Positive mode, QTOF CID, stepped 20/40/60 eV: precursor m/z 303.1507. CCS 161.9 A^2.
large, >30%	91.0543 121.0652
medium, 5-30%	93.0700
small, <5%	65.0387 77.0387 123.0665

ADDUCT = [M+H]+
PRECURSOR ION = C17H20FN2O2+
FORMULA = C17H19FN2O2
GROUPS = methoxy; urea; benzene ring; aryl fluoride
SMILES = COc1ccccc1CNC(=O)NCCc1ccc(F)cc1
